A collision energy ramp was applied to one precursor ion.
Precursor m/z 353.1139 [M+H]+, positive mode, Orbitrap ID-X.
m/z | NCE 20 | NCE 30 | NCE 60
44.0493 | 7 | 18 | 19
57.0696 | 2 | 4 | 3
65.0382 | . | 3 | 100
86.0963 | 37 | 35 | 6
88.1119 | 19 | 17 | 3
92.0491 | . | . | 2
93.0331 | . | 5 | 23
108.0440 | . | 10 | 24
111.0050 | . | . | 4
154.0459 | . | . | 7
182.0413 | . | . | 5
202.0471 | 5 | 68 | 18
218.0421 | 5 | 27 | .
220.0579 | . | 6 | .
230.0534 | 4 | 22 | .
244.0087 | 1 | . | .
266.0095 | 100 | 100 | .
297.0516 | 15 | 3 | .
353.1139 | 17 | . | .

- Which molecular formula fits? C14H19F3N2O3S
- Candidate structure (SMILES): CCCCN(C)S(=O)(=O)c1ccc(NC(=O)CC(F)(F)F)cc1
